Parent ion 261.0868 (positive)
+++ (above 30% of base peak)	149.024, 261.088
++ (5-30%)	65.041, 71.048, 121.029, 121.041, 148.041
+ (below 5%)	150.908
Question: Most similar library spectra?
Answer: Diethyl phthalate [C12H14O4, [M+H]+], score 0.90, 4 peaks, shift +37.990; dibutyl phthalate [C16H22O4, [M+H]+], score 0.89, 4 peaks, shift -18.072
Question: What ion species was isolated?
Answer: [M+H-NH3]+
Question: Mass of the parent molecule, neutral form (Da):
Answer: 277.1063
Question: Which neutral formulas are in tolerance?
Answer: C13H15N3O4 (-0.7 ppm), C11H14F3N3O2 (+8.2 ppm), C16H17ClFN (+9.8 ppm); 22 CHNOPSFCl formulas within 10 ppm
Question: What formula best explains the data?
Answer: C13H15N3O4
Question: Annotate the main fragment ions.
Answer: 149.024 C8H5O3+; 148.041 C8H6NO2+; 121.041 C6H5N2O+; 121.029 C7H5O2+
Question: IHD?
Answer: 8
Question: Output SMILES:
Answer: NC(=O)N1CCC(NC(=O)c2cccc(C(=O)O)c2)C1
Question: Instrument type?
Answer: Bruker timsTOF Pro 2
Question: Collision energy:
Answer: 20/40/60 eV combined
Question: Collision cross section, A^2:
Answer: 158.3
